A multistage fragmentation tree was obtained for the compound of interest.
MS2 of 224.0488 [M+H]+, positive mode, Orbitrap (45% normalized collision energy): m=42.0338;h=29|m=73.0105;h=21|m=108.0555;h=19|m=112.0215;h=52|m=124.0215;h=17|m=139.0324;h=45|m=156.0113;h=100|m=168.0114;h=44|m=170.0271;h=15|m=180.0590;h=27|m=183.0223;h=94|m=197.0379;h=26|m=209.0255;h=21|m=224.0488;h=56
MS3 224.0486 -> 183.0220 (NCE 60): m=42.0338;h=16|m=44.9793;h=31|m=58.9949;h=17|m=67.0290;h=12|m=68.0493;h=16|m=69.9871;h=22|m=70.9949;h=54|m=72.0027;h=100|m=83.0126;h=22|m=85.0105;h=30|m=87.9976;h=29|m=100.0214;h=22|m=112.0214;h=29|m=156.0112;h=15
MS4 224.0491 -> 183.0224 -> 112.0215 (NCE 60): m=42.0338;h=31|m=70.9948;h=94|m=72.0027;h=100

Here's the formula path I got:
C9H10N3O2S+ -(C2H3N)-> C7H7N2O2S+
Neutral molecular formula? C9H9N3O2S. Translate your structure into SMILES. Cc1nc(-c2cnn(C)c2)sc1C(=O)O.
